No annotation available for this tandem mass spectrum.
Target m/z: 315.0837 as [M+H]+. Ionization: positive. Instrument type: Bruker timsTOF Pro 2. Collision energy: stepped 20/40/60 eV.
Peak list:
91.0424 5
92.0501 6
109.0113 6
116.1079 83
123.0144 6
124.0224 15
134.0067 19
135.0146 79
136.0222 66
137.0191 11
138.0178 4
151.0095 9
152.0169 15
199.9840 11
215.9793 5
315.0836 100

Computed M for [M+H]+: 315.0837 - 1.0073 = 314.0764
Note: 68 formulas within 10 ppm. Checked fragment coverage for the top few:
C11H12F2N6OS +0.9 ppm, 100%
C13H18N2O3S2 +1.7 ppm, 100%
C9H14F3N4O3P +2.7 ppm, 97%
C14H11FN6S +4.6 ppm, 97%
C11H15N4O5P -5.0 ppm, 97%
Parsimony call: C13H18N2O3S2 (+1.7 ppm, RDBE 6) beats C11H12F2N6OS, which covers the fragments equally but needs more heteroatom kinds.
My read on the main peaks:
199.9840 C7H6NO2S2+, loss of C6H13NO
136.0222 C7H6NS+, loss of C6H13NO3S
135.0146 C7H5NS+, loss of C6H14NO3S
134.0067 C7H4NS+, loss of C6H15NO3S
116.1079 C6H14NO+, loss of C7H5NO2S2
Which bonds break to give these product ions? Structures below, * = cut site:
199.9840 *S(=O)(=O)c1cnc2ccsc2c1
136.0222 *c1cnc2ccsc2c1
135.0146 *c1cnc2ccsc2c1
134.0067 *c1cnc2ccsc2c1
Pretty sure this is CCCCN(CCO)S(=O)(=O)c1cnc2ccsc2c1 - formula checks out as C13H18N2O3S2.
